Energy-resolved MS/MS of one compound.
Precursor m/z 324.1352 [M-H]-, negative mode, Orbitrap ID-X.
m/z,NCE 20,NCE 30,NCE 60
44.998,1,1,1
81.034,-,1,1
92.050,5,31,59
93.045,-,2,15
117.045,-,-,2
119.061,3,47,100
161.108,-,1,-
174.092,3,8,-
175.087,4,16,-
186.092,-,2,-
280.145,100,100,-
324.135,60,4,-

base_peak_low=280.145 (C17H18N3O-); base_peak_high=119.061 (C7H7N2-)
Annotate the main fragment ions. 280.145 C17H18N3O-, 175.087 C10H11N2O-, 119.061 C7H7N2-, 93.045 C5H5N2-, 92.050 C6H6N-. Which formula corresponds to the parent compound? C18H19N3O3. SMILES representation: c1cc(C(=O)O)nc(N2CCCC(C(=O)Nc3ccccc3)C2)c1. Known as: 6-[3-(phenylcarbamoyl)piperidin-1-yl]pyridine-2-carboxylic acid.
